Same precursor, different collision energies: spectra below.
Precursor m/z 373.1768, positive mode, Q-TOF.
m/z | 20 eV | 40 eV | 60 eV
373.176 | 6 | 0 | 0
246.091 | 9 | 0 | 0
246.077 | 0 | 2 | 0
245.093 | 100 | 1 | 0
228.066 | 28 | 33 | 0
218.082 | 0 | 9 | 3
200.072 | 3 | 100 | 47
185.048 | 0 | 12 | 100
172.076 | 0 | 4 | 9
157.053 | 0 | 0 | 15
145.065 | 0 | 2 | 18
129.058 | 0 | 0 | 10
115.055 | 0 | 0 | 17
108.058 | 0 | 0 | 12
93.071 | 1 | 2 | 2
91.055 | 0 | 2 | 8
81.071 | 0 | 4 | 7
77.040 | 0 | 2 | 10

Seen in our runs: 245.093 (C13H13N2O3+) tops the low-energy scan, 185.048 (C11H7NO2+) tops the high-energy scan.
adduct	[M+H]+
fragments	245.093 C13H13N2O3+, 228.066 C13H10NO3+, 200.072 C12H10NO2+, 185.048 C11H7NO2+, 157.053 C10H7NO+, 108.058 C7H8O+, 77.040 C6H5+
formula	C20H24N2O5
smiles	COc1cccc(Oc2ccc(C(=O)NC3(CCO)CCOCC3)nc2)c1
